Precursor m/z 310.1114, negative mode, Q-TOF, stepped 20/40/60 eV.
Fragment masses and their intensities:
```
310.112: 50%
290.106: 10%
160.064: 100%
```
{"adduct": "[M-H]-", "candidate_formulas": "C16H14FN5O (+1.4 ppm), C13H15F2N5O2 (-2.3 ppm), C16H22FNS2 (+2.9 ppm), C15H19ClFN3O (-4.5 ppm), C16H17N5S (-5.8 ppm); 37 CHNOPSFCl formulas within 10 ppm", "formula": "C16H14FN5O", "smiles": "O=C(CCc1ccccc1F)Nc1nnc(-c2ccccn2)[nH]1"}
